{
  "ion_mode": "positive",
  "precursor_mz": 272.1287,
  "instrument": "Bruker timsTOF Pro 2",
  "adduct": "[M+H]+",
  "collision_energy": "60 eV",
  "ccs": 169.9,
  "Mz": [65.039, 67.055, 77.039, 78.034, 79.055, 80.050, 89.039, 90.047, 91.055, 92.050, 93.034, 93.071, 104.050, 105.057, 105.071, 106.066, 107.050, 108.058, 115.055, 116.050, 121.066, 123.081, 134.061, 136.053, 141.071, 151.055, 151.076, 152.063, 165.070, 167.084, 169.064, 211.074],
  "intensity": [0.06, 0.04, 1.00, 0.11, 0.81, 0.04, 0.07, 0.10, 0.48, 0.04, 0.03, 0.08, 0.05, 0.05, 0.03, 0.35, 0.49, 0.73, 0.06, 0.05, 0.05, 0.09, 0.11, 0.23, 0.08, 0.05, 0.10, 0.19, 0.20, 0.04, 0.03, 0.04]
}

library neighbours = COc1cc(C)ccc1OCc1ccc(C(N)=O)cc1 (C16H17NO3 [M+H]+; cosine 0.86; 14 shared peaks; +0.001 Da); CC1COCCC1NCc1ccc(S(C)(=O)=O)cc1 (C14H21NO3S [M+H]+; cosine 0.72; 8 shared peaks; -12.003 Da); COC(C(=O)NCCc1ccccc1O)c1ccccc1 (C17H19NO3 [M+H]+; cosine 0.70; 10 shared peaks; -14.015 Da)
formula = C16H17NO3
fragments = 165.070 C13H9+, 136.053 C8H8O2+, 108.058 C7H8O+, 107.050 C7H7O+, 106.066 C7H8N+, 91.055 C7H7+, 79.055 C6H7+, 77.039 C6H5+
rdbe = 9
smiles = COc1cc(C)ccc1OCc1cccc(C(N)=O)c1
